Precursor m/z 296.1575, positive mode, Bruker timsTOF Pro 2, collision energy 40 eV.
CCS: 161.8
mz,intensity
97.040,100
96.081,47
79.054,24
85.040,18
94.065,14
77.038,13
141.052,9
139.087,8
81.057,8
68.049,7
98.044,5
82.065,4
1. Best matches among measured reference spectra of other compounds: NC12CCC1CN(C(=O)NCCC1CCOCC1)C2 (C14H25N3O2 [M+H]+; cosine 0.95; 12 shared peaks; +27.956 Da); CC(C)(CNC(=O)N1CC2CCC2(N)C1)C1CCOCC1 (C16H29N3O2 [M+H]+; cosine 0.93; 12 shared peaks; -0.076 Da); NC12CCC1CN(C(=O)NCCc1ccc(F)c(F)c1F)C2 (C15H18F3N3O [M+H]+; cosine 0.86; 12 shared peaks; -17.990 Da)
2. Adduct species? [M+H]+
3. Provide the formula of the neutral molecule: C15H19F2N3O
4. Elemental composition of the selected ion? C15H20F2N3O+
5. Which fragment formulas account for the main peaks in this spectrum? 97.040 C4H5N2O+, 96.081 C6H10N+, 94.065 C6H8N+, 85.040 C3H5N2O+, 79.054 C6H7+
6. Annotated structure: C(CNC(=O)N1CC2CCC2(N)C1)c1ccc(F)cc1F
7. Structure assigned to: rac-(1R,5S)-1-amino-N-[2-(2,4-difluorophenyl)ethyl]-3-azabicyclo[3.2.0]heptane-3-carboxamide
